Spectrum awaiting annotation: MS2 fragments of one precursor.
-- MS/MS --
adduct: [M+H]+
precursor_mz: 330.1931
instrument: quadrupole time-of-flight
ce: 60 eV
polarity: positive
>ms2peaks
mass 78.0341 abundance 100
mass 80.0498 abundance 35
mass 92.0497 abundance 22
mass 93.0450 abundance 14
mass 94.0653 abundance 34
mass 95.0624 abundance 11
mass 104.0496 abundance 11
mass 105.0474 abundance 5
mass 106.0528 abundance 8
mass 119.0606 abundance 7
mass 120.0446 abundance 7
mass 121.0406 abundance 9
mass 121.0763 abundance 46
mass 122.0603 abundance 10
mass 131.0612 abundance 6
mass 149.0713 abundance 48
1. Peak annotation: 149.0713 C8H9N2O+, 121.0763 C7H9N2+, 92.0497 C6H6N+, 80.0498 C5H6N+, 78.0341 C5H4N+
2. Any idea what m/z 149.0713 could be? C8H9N2O+
3. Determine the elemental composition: C17H23N5O2
4. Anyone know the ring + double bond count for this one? 9
5. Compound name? N,N-dimethyl-3-{4-[(3-methyl-1,2-oxazol-5-yl)methyl]piperazine-1-carbonyl}pyridin-2-amine
6. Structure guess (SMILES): N(C)(C)c1ncccc1C(=O)N1CCN(Cc2cc(C)no2)CC1
